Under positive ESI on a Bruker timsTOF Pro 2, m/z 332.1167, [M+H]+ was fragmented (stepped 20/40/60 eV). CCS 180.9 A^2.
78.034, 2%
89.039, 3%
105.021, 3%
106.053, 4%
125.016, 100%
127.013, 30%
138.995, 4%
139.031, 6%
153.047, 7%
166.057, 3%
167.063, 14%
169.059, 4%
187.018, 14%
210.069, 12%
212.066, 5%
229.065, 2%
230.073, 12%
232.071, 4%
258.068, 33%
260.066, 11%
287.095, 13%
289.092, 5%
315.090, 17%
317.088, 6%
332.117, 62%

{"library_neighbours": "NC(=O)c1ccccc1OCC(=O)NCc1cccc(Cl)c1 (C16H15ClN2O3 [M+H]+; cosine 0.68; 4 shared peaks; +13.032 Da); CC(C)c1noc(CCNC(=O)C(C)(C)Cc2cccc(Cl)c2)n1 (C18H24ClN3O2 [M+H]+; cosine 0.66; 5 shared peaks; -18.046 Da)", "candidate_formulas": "C17H18ClN3O2 (+2.0 ppm), C10H20F2N3O5P (-4.3 ppm), C11H20ClF2N3O4 (-4.9 ppm), C12H24ClFNO4P (-6.4 ppm); 58 CHNOPSFCl formulas within 10 ppm", "formula": "C17H18ClN3O2", "neutral_losses": "H3N (ammonia) to 315.090", "diagnostic_ions": "125.016 = chlorobenzyl", "groups": "amide, benzene ring, pyridine, aryl chloride", "smiles": "CC(C)(CNC(=O)c1ccc(C(N)=O)nc1)c1cccc(Cl)c1", "name": "N5-[2-(3-chlorophenyl)-2-methylpropyl]pyridine-2,5-dicarboxamide"}
